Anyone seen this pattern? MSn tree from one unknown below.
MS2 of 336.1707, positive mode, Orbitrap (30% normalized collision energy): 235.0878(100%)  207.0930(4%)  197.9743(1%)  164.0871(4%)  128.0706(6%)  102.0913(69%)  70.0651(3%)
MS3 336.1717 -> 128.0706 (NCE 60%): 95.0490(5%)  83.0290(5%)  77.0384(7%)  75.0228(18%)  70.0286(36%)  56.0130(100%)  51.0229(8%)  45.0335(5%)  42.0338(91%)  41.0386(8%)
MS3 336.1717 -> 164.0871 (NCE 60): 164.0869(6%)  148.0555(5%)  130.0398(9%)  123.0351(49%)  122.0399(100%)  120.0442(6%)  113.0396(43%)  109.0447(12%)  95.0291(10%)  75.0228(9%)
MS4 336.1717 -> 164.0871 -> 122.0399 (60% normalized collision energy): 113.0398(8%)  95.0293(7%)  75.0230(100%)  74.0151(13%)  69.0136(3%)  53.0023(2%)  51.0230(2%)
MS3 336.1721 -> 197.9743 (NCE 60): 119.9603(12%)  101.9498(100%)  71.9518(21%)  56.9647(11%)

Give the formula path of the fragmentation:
C17H23FN3O3+ -(C11H13FN2O)-> C6H10NO2+
C17H23FN3O3+ -(C7H12N2O3)-> C10H11FN+ -(C3H6)-> C7H5FN+
Adduct: [M+H]+
Formula: C17H22FN3O3
Smiles: O=C(NC1CCCN(c2ccccc2F)C1=O)N1CCCOCC1
